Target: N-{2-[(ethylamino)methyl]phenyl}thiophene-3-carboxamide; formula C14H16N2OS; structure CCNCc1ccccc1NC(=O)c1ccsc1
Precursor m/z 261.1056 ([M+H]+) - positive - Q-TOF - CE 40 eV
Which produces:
strong (>30%): 110.9903 [C5H3OS+] 132.0449 [C8H6NO+]
medium (5-30%): 104.0501 [C7H6N+]
weak (<5%): 77.0393 [C6H5+] 82.9959 [C4H3S+]
